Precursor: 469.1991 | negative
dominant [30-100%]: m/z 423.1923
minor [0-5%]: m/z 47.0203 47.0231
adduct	[M+HCOO]-
neutral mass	424.2012
formula	C25H24N6O
groups	phenol, tertiary amine, aniline nitrogen, benzene ring, piperazine, imidazole
smiles	CN1CCN(c2ccc3nc(-c4ccc5nc(-c6cccc(O)c6)[nH]c5c4)[nH]c3c2)CC1
name	meta-Hoechst
instrument	Orbitrap ID-X
collision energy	15% (normalized)
